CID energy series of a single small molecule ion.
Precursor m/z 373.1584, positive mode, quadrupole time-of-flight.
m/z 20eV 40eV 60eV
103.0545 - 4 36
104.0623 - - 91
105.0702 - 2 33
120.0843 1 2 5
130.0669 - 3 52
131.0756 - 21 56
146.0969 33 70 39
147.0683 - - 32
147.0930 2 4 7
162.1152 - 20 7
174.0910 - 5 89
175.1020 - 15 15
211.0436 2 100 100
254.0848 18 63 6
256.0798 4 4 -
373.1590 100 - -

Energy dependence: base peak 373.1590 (C20H25N2O3S+) at low CE -> 211.0436 (C10H11O3S+) at high CE.
Which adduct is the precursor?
[M+H]+
Molecular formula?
C20H24N2O3S
Structure, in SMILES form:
S(C)(=O)(=O)c1cc(C(=O)N2CCN(C)c3ccccc3C2)ccc1CC
